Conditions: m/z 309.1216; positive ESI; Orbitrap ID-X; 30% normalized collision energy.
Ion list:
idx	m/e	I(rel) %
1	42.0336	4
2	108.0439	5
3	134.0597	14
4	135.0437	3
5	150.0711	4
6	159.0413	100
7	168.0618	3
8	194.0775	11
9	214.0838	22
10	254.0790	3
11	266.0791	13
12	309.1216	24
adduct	[M+H]+
neutral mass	308.1136
formula	C16H15F3N2O
smiles	FC(F)(F)c1ccccc1CN1CC(Oc2ccncc2)C1
name	4-[(1-{[2-(trifluoromethyl)phenyl]methyl}azetidin-3-yl)oxy]pyridine
